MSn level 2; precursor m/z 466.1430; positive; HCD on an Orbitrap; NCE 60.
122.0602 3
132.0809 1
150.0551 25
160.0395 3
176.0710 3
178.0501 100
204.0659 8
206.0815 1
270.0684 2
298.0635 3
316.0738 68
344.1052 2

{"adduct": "[M+H]+", "formula": "C26H24ClNO5", "fragments": "316.0738 C17H15ClNO3+, 178.0501 C9H8NO3+, 150.0551 C8H8NO2+", "smiles": "c1(C2CC(=O)C3=C(C2)NC(C)=C(C(=O)OCC)C3c2ccc3c(c2)OCO3)ccc(Cl)cc1", "name": "ethyl 4-(1,3-benzodioxol-5-yl)-7-(4-chlorophenyl)-2-methyl-5-oxo-1,4,5,6,7,8-hexahydro-3-quinolinecarboxylate"}
